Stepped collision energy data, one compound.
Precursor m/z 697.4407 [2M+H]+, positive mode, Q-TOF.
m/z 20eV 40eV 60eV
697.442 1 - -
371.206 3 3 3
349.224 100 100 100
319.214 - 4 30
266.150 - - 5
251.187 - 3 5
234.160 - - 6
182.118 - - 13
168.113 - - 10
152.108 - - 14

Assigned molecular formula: C18H28N4O3
Compound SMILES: CC(C)N(C)c1cnn(C2CCCN(C(=O)C3(C)COC3)C2)c(=O)c1
